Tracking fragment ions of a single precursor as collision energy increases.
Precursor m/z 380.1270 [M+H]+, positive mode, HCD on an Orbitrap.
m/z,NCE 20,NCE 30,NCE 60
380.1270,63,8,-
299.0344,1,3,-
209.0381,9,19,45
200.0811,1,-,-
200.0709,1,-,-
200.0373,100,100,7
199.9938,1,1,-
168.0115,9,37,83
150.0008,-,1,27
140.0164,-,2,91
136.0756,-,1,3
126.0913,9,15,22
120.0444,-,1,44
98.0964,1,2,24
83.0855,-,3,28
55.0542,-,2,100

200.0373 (C8H10NO3S+) is most intense at low collision energy but is overtaken by 55.0542 (C4H7+) at high collision energy.
Main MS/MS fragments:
209.0381 C9H9N2O2S+, 200.0373 C8H10NO3S+, 168.0115 C7H6NO2S+, 150.0008 C7H4NOS+, 140.0164 C6H6NOS+, 126.0913 C7H12NO+, 120.0444 C7H6NO+, 98.0964 C6H12N+
Determine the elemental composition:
C17H21N3O5S
Give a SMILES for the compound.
COC(=O)CN1N=C(C(=O)N2CCCCCC2)S(=O)(=O)c2ccccc21
What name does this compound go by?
METHYL [3-(1-AZEPANYLCARBONYL)-4,4-DIOXIDO-1H-4,1,2-BENZOTHIADIAZIN-1-YL]ACETATE
